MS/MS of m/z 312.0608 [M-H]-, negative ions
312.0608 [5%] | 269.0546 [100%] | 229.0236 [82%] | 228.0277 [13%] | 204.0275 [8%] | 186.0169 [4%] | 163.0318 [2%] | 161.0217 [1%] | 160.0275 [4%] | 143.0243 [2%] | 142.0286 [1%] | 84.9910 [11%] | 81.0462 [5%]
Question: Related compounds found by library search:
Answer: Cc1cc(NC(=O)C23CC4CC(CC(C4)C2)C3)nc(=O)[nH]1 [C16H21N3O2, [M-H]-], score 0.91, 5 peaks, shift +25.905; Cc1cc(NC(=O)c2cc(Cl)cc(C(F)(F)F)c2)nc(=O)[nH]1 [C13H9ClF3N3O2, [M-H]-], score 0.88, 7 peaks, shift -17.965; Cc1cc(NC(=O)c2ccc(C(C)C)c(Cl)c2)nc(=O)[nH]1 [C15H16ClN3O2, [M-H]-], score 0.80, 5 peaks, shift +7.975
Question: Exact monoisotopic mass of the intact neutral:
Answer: 313.0674
Question: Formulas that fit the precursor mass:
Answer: C16H12FN3OS (-1.4 ppm), C13H10F3N3O3 (+2.1 ppm), C14H17FNO2PS (-6.7 ppm), C8H16F5N3S2 (-8.0 ppm), C11H10ClF2N7 (+8.5 ppm); 63 CHNOPSFCl formulas within 10 ppm
Question: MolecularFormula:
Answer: C13H10F3N3O3
Question: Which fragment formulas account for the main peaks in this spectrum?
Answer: 204.0275 C8H5F3NO2-; 186.0169 C8H3F3NO-; 84.9910 CF3O-; 81.0462 C4H5N2-
Question: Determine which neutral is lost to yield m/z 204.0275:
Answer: C5H4N2O
Question: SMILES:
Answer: Cc1cc(NC(=O)c2ccc(OC(F)(F)F)cc2)nc(=O)[nH]1
Question: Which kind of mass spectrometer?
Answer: Bruker timsTOF Pro 2
Question: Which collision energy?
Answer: 40 eV
Question: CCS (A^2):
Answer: 166.8
